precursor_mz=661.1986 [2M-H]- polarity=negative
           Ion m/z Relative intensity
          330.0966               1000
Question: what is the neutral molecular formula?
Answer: C15H16F3NO4
Question: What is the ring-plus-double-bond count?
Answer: 7
Question: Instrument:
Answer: Bruker timsTOF Pro 2
Question: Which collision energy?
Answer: 20 eV
Question: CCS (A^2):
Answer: 248.4
